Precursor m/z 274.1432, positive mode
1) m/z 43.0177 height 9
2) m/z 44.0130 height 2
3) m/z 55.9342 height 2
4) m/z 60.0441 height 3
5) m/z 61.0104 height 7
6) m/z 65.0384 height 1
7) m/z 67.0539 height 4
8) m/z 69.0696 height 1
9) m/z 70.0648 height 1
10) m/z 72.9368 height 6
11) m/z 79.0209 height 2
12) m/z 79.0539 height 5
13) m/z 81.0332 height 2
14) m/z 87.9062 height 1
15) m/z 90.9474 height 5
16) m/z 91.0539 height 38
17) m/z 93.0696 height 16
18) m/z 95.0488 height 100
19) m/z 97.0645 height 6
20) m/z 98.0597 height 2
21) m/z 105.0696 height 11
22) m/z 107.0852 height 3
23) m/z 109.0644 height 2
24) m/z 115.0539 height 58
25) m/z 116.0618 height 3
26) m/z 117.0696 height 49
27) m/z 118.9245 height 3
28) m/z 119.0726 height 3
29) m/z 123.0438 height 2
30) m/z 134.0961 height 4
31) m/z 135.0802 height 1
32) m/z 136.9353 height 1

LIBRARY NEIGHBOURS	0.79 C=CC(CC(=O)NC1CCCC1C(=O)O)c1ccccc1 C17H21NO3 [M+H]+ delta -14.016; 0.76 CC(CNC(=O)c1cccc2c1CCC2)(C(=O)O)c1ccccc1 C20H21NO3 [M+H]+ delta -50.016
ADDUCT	[M+H]+
FORMULA	C16H19NO3
FRAGMENTS	117.0696 C9H9+; 115.0539 C9H7+; 105.0696 C8H9+; 97.0645 C6H9O+; 95.0488 C6H7O+; 93.0696 C7H9+; 91.0539 C7H7+; 43.0177 C2H3O+
SMILES	Cc1ccc(CC(=O)NC(CO)c2ccccc2C)o1
INSTRUMENT	Orbitrap ID-X
COLLISION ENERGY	NCE 60
